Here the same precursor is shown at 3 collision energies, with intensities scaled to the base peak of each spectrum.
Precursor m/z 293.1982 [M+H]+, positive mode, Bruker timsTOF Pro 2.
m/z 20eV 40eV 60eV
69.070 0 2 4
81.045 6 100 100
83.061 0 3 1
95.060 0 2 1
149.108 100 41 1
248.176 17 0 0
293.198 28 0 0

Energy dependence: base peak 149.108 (C9H13N2+) at low CE -> 81.045 (C4H5N2+) at high CE.
Product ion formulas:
248.176 C14H22N3O+, 149.108 C9H13N2+, 81.045 C4H5N2+
Formula:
C15H24N4O2
Structure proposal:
CC1OCCN(Cc2ccn(C3CCCC3)n2)C1C(N)=O
Molecule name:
(2R,3S)-4-[(1-cyclopentyl-1H-pyrazol-3-yl)methyl]-2-methylmorpholine-3-carboxamide
